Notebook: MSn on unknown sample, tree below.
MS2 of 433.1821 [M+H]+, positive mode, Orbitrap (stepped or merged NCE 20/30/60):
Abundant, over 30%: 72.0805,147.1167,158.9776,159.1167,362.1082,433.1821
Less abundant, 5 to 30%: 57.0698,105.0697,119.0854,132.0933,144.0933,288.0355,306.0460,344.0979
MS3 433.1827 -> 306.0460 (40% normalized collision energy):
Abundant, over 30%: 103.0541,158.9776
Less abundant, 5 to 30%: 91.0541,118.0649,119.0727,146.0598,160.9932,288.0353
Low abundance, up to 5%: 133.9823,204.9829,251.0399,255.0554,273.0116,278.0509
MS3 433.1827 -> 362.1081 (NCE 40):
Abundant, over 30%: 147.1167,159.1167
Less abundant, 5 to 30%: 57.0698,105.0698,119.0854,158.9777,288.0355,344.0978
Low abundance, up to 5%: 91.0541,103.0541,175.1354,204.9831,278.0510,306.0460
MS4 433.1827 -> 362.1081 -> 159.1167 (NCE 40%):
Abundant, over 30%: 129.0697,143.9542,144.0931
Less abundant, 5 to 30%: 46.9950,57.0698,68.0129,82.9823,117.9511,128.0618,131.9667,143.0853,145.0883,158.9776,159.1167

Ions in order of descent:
C22H30ClN4OS+ -(C8H17N)-> C14H13ClN3OS+
C22H30ClN4OS+ -(C4H9N)-> C18H21ClN3OS+ -(C6H6ClN3OS)-> C12H15+
Suggest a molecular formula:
C22H29ClN4OS
Elucidated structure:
CSc1ncc(Cl)c(C(=O)NCC(c2ccc(C(C)(C)C)cc2)N2CCCC2)n1
